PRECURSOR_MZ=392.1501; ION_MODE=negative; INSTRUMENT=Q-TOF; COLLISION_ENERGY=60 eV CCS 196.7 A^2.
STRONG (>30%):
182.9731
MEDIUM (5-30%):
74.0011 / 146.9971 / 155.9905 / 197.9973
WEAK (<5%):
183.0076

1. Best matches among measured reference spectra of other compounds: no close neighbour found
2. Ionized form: [M-H]-
3. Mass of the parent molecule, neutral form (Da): 393.1568
4. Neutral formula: C18H24ClN5O3
5. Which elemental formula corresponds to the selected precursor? C18H23ClN5O3-
6. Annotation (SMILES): COc1cc(NC(=O)CN2CCN(c3cnn(C)c3)CC2)c(OC)cc1Cl
7. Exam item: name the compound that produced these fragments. N-(4-chloro-2,5-dimethoxyphenyl)-2-[4-(1-methyl-1H-pyrazol-4-yl)piperazin-1-yl]acetamide
